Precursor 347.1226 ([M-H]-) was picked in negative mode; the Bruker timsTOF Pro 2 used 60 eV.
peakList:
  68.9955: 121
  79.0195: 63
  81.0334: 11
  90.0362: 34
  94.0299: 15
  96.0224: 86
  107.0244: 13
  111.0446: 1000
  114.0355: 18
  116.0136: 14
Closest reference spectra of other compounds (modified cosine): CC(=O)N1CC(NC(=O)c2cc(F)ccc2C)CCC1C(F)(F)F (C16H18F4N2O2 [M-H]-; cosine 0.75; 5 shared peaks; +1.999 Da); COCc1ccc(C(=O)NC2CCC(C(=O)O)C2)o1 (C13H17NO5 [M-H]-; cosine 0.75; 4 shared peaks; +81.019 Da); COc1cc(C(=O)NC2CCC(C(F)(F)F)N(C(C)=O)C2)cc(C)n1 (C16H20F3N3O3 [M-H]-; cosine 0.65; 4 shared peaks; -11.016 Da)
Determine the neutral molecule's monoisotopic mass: 348.1297
Elemental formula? C15H19F3N2O4
Annotate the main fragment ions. 111.0446 C6H7O2-, 79.0195 C5H3O-, 68.9955 CF3-
Give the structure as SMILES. COCc1ccc(C(=O)NC2CCC(C(F)(F)F)N(C(C)=O)C2)o1
